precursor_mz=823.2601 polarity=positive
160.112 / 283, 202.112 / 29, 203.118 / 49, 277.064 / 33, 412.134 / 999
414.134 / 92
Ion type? [2M+H]+
Neutral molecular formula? C21H21N3O4S
SMILES: S(=O)(=O)(NC1CCCN(c2ccc(C)cc2)C1=O)c1ccccc1-c1ccno1
Instrument: Bruker timsTOF Pro 2
Energy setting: 20/40/60 eV combined
Collision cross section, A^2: 268.9
